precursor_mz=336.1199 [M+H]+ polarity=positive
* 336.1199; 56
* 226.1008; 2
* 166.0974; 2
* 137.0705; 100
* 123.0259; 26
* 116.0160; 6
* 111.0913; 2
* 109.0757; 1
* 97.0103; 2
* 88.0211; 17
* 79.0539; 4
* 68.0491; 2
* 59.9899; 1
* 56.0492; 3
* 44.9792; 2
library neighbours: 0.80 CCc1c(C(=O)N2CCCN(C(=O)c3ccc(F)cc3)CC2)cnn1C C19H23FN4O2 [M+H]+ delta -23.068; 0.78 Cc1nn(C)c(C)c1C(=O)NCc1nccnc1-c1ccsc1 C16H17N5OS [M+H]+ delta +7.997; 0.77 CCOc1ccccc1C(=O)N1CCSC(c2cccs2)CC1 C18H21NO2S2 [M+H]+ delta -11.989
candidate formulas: C16H21N3OS2 (+0.1 ppm), C13H17ClF3N5 (+0.5 ppm), C11H24F2NO4PS (-1.6 ppm); 36 CHNOPSFCl formulas within 5 ppm
formula: C16H21N3OS2
precursor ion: C16H22N3OS2+
smiles: Cc1nn(C)c(C)c1C(=O)N1CCSC(c2cccs2)CC1
instrument: Orbitrap ID-X
collision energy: stepped or merged NCE 20/45/60
